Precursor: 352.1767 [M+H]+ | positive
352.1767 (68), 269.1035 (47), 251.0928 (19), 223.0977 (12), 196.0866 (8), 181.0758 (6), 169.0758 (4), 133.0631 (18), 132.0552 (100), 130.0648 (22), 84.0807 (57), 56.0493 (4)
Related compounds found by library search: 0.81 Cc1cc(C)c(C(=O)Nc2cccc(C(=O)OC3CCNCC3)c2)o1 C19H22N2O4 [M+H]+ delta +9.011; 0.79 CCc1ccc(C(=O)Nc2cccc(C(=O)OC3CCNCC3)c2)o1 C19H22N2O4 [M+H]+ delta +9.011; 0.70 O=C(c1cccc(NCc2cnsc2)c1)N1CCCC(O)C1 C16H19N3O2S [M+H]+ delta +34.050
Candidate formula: C19H21N5O2
Calculated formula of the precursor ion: C19H22N5O2+
For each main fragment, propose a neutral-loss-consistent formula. 132.0552 C7H6N3+; 130.0648 C9H8N+; 84.0807 C5H10N+
Anything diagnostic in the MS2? 84.0807 = tetrahydropyridinium (piperidine type)
Annotated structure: c1(NCc2cnc3ccnn3c2)cccc(C(=O)N2CCCC(O)C2)c1
Proper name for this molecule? 1-{3-[({pyrazolo[1,5-a]pyrimidin-6-yl}methyl)amino]benzoyl}piperidin-3-ol
MS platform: Orbitrap ID-X
Collision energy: merged NCE 15/20/60
